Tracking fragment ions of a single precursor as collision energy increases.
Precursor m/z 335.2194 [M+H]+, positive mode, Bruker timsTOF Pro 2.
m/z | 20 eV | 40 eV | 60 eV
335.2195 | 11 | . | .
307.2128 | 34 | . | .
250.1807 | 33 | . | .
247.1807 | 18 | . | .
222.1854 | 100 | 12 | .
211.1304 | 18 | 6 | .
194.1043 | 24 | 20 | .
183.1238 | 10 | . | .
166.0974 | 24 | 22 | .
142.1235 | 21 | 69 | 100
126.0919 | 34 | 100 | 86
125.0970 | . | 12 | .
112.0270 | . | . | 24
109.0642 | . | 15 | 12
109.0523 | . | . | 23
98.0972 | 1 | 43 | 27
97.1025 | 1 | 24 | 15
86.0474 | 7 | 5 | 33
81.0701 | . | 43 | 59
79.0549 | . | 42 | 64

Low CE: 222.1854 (C14H24NO+) most intense. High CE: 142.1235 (C8H16NO+) most intense.
FORMULA	C16H26N6O2
SMILES	O=C(CC1CCCCC1)NC1CCC(C(=O)Nc2nnn[nH]2)CC1
NAME	4-(2-cyclohexylacetamido)-N-(1H-1,2,3,4-tetrazol-5-yl)cyclohexane-1-carboxamide
